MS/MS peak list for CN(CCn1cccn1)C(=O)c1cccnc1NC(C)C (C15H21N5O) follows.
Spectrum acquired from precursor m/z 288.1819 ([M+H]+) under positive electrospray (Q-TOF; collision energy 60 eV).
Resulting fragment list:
LARGE (>30%): 93.0455 [C5H5N2+]; 145.0767 [C9H9N2+] | MEDIUM (5-30%): 78.0344 [C5H4N+]; 103.0296 [C6H3N2+]; 104.0501 [C7H6N+]; 121.0404 [C6H5N2O+]; 123.0560 [C6H7N2O+]; 144.0685 [C9H8N2+]
